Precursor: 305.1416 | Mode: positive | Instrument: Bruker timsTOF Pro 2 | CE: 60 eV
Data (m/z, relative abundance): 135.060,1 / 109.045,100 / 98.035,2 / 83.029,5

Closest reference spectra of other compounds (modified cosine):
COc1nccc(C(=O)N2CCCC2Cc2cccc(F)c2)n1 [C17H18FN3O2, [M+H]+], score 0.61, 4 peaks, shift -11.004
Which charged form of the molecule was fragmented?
[M+H]+
Formulas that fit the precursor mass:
C8H17FN10S (+0.3 ppm), C14H24O5S (-0.4 ppm), C15H17FN4O2 (+2.5 ppm), C10H17F5N4O (+6.8 ppm); 33 CHNOPSFCl formulas within 10 ppm
Deduce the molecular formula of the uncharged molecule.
C15H17FN4O2
Enter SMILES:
c1(CNC(=O)C2(c3ccc(F)cc3)CCCC2)n[nH]c(=O)[nH]1
